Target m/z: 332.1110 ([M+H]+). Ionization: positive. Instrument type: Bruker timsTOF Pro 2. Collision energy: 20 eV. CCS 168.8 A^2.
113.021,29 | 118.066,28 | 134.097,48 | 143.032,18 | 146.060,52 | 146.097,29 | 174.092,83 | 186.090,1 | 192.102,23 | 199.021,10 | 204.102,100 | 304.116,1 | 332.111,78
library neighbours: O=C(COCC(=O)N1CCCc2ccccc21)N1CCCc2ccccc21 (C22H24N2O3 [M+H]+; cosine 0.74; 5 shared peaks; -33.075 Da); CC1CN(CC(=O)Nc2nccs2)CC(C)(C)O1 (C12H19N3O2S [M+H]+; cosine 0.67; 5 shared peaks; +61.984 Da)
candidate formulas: C15H16F3NO4 (+1.8 ppm), C9H18FN3O9 (+3.1 ppm), C16H17F4NS (+5.9 ppm), C14H22NO4PS (+9.1 ppm); 64 CHNOPSFCl formulas within 10 ppm
formula: C15H16F3NO4
groups: ester, amide, benzene ring, trifluoromethyl
smiles: O=C(COCC(F)(F)F)OCC(=O)N1CCCc2ccccc21
